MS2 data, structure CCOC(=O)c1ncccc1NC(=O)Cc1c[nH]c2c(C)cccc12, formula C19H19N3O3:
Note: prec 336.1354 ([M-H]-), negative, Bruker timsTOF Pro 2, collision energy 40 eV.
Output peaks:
<peaks>
93.046, 74;
119.024, 3;
137.036, 100;
142.067, 19;
144.082, 27;
165.066, 17;
168.069, 4;
170.060, 2;
246.103, 9
</peaks>
Ion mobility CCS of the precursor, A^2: 175.8
